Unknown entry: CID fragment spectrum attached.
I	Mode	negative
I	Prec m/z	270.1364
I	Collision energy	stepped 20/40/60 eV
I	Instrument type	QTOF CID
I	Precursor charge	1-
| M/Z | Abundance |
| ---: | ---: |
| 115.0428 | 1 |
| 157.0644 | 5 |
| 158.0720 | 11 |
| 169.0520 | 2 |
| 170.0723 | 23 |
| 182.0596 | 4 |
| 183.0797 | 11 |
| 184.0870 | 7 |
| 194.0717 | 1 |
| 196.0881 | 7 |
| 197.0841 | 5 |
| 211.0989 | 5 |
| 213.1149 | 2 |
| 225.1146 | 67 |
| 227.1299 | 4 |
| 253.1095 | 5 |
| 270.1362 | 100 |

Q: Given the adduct [M-H]-, what is the neutral mass? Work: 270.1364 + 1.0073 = 271.1437 Da.
Formula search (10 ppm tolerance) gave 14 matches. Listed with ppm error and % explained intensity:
C14H17N5O +1.4 ppm, 84%
C10H22FNO6 +2.1 ppm, 55%
C11H18FN5O2 -2.9 ppm, 4%
C9H17F4N5 +6.2 ppm, 30%
C8H22ClN5O3 +9.4 ppm, 8%
Result: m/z 170.0723 explained (C10H8N3-, C14H17N5O); not explained (C10H22FNO6).
Selected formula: C14H17N5O (error +1.4 ppm, RDBE 9).
Top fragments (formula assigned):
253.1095 C14H13N4O-, loss of ammonia (H3N)
227.1299 C13H15N4-, loss of isocyanic acid (CHNO)
225.1146 C13H13N4-, loss of formamide (or NH3 + CO) (CH3NO)
211.0989 C12H11N4-, loss of C2H5NO
197.0841 C11H9N4-, loss of C3H7NO
196.0881 C12H10N3-, loss of C2H6N2O
184.0870 C11H10N3-, loss of C3H6N2O
170.0723 C10H8N3-, loss of C4H8N2O
158.0720 C9H8N3-, loss of C5H8N2O
Possible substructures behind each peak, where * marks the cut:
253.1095 *C(=O)CN1CCCC1c1nc(-c2ccccc2)n[nH]1
227.1299 *CN1CCCC1c1nc(-c2ccccc2)n[nH]1
225.1146 *CN1CCCC1c1nc(-c2ccccc2)n[nH]1
211.0989 *N1CCCC1c1nc(-c2ccccc2)n[nH]1
Output: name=2-[2-(3-phenyl-1H-1,2,4-triazol-5-yl)pyrrolidin-1-yl]acetamide; formula=C14H17N5O; smiles=NC(=O)CN1CCCC1c1nc(-c2ccccc2)n[nH]1
